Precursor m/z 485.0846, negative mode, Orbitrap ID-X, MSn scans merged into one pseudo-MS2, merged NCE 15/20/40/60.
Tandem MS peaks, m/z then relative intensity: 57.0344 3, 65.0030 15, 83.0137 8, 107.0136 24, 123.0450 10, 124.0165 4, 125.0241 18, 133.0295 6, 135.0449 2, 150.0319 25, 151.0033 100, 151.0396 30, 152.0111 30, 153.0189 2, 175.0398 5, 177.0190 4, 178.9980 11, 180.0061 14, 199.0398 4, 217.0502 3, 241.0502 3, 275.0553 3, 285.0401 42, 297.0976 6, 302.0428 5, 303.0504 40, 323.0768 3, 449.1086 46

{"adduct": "[M+Cl]-", "candidate_formulas": "C12H25Cl2F5N6S (-1.5 ppm), C21H22O11 (-2.3 ppm), C22H24Cl2F4O (+2.6 ppm), C20H20F2N4O4S (-4.7 ppm); 167 CHNOPSFCl formulas within 5 ppm", "formula": "C21H22O11", "np_class": "Shikimates and Phenylpropanoids; Flavonoids", "smiles": "CC1OC(OC2C(=O)c3c(O)cc(O)cc3OC2c2ccc(O)c(O)c2)C(O)C(O)C1O"}
